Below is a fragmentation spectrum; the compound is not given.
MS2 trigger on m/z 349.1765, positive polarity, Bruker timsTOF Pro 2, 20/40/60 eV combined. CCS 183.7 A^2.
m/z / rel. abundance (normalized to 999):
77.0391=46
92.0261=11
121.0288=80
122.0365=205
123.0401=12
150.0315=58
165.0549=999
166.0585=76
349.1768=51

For [M+H]+ the neutral molecule weighs 349.1765 - 1.0073 = 348.1692.
Searched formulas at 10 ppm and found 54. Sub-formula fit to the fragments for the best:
C11H24N8O3S 0.0 ppm, 100%
C18H24N2O5 +2.0 ppm, 100%
C12H25N6O4P +5.0 ppm, 100%
C16H21FN6O2 -5.1 ppm, 100%
C11H21FN8O4 +6.4 ppm, 100%
Tie-break: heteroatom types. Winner C18H24N2O5 (+2.0 ppm, RDBE 8); runner-up C11H24N8O3S needs more element kinds.
How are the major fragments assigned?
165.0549 C9H9O3+, loss of C9H16N2O2
150.0315 C8H6O3+, loss of C10H19N2O2
122.0365 C7H6O2+, loss of C11H19N2O3
121.0288 C7H5O2+, loss of C11H20N2O3
77.0391 C6H5+, loss of C12H20N2O5; phenyl
Which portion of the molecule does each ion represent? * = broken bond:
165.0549 *C(=O)c1cccc(OC)c1OC
Everything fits COc1cccc(C(=O)N2CCN(C(=O)C3CCOC3)CC2)c1OC, a C18H24N2O5 molecule.
